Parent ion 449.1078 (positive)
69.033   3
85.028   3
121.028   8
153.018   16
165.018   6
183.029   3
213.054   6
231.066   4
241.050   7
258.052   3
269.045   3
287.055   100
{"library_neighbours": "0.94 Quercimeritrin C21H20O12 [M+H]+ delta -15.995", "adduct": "[M+H]+", "formula": "C21H20O11", "fragments": "287.055 C15H11O6+; 241.050 C14H9O4+; 153.018 C7H5O4+", "diagnostic_ions": "153.018 = flavonoid A-ring RDA ion (1,3A+)", "class": "Phenylpropanoids and polyketides > Flavonoids > Flavonoid glycosides", "smiles": "O=c1c(OC2OC(CO)C(O)C(O)C2O)c(-c2ccc(O)cc2)oc2cc(O)cc(O)c12", "instrument": "Orbitrap ID-X", "collision_energy": "60% (normalized)"}
